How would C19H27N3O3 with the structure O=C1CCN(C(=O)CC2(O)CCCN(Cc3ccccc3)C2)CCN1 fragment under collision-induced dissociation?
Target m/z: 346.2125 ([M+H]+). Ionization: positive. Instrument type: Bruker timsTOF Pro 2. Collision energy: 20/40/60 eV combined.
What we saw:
ms2 = [(91.0544,0.86,"C7H7+"),(96.0809,0.21,"C6H10N+"),(186.1285,0.34,"C13H16N+"),(328.2022,0.29,"C19H26N3O2+"),(346.2132,1.00,"C19H28N3O3+")]
Collision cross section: 177.7
